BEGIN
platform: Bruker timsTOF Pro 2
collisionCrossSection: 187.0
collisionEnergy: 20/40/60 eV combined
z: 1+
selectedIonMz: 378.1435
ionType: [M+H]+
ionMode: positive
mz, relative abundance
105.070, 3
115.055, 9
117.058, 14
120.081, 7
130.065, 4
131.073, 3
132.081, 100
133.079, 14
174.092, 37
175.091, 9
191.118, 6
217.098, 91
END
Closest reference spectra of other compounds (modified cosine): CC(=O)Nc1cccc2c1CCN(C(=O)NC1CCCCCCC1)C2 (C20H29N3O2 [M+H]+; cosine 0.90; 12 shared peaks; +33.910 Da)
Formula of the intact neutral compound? C19H18F3N3O2
Groups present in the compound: amide, urea, benzene ring, trifluoromethyl
Deduced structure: CC(=O)Nc1cccc2c1CCN(C(=O)Nc1ccc(C(F)(F)F)cc1)C2
